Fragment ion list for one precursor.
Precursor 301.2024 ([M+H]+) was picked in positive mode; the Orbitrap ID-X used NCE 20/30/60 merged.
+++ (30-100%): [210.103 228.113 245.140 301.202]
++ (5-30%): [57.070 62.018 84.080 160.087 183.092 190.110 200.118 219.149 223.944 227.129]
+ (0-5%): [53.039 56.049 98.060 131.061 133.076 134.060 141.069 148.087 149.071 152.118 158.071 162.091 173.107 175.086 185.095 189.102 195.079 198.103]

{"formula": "C17H24N4O", "smiles": "C(C)(C)(C)NC(=O)C1CCN(c2nc(C)cc(C)c2C#N)C1", "name": "N-tert-butyl-1-(3-cyano-4,6-dimethylpyridin-2-yl)pyrrolidine-3-carboxamide"}
